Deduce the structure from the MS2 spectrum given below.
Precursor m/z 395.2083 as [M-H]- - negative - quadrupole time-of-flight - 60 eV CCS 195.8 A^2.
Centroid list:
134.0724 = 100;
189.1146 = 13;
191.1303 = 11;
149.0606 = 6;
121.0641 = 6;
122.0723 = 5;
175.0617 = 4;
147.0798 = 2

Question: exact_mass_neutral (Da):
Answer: 396.2161
Question: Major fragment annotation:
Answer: 191.1303 C10H15N4-; 189.1146 C10H13N4-; 175.0617 C8H7N4O-; 149.0606 C9H9O2-; 134.0724 C7H8N3-; 122.0723 C6H8N3-; 121.0641 C8H9O-
Question: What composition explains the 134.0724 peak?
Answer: C7H8N3-
Question: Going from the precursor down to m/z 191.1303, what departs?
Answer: C12H12O3
Question: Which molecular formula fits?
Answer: C22H28N4O3
Question: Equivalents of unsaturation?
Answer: 11
Question: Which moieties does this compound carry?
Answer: amide, benzene ring, piperidine
Question: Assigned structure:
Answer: CC(C)(C(=O)N1CCCC(c2n[nH]c(C3CC3)n2)C1)c1ccc2c(c1)OCCO2
